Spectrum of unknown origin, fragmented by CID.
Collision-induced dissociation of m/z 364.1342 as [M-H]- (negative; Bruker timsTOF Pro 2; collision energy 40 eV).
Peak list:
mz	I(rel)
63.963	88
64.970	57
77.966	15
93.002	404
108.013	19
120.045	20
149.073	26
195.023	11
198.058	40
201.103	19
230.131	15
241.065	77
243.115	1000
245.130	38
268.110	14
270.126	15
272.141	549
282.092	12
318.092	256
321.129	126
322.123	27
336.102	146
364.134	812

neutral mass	365.1409
precursor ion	C17H22N3O4S-
fragments	336.102 C15H18N3O4S-, 318.092 C15H16N3O3S-, 272.141 C15H18N3O2-, 243.115 C14H15N2O2-, 93.002 C2H5O2S-
neutral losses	C2H4 (ethylene) to 336.102
formula	C17H23N3O4S
rdbe	8
groups	amide, lactam, sulfonamide, benzene ring, pyrrolidine
smiles	N1(C(=O)c2ccc(CNS(=O)(=O)CC)cc2)C2CCC1CC(=O)NC2
name	N-[(4-{4-oxo-3,9-diazabicyclo[4.2.1]nonane-9-carbonyl}phenyl)methyl]ethane-1-sulfonamide
